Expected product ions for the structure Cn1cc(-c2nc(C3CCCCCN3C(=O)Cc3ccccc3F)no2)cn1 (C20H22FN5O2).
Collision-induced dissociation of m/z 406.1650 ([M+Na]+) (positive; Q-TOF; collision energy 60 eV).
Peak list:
(66.0344, 3), (81.0695, 4) (C6H9+), (82.0633, 2) (C3H9NNa+), (96.0813, 9) (C6H10N+), (98.0972, 100) (C6H12N+), (109.0458, 13) (C7H6F+), (109.0664, 3), (124.0767, 6), (216.0313, 2)
